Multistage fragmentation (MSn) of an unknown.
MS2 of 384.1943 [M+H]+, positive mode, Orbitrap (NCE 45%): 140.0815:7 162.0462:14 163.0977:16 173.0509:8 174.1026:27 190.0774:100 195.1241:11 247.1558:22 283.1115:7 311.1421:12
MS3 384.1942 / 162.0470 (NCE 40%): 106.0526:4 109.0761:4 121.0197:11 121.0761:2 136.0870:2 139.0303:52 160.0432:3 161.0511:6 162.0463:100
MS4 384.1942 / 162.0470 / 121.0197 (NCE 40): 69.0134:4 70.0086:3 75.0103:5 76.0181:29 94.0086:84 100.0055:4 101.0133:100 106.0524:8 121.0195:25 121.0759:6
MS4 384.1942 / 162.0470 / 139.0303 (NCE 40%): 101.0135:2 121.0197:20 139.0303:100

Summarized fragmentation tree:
C19H23FN7O+, minus C11H18N4O gives C8H5FN3+, minus C2H3N gives C6H2FN2+
Proposed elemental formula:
C19H22FN7O
Top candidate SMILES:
Cc1nc(C(=O)N(C)C)nc(N2CCC(Nc3ncc(C#N)cc3F)C2)c1C
